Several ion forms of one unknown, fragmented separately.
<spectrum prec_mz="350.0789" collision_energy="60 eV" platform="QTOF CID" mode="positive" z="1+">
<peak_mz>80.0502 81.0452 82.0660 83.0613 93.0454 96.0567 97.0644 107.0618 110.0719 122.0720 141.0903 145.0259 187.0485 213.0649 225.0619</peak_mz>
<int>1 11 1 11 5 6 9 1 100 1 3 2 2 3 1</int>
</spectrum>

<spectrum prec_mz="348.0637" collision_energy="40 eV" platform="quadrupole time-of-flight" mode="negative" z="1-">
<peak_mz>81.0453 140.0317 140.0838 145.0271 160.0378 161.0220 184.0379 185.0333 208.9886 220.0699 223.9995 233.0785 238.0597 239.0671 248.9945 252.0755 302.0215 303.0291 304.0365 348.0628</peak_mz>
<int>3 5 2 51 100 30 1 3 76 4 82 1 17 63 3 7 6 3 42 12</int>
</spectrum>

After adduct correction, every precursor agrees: 349.0716 from 350.0789 as [M+H]+; 349.0710 from 348.0637 as [M-H]-.
Formula	C13H14F3N3O3S
Fragments	from the [M+H]+ precursor, 83.0613 C4H7N2+; 81.0452 C4H5N2+
Smiles	Cc1cc(NS(=O)(=O)c2ccc(C(F)(F)F)cc2)nn1CCO
Name	N-[1-(2-hydroxyethyl)-5-methyl-1H-pyrazol-3-yl]-4-(trifluoromethyl)benzene-1-sulfonamide
